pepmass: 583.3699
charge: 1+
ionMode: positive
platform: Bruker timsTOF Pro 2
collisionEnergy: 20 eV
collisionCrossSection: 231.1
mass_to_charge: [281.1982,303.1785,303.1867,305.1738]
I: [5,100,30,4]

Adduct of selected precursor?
[2M+Na]+
Neutral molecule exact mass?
280.1899
Assigned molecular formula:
C14H24N4O2
What's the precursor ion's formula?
C28H48N8NaO4+
Determine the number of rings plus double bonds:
5
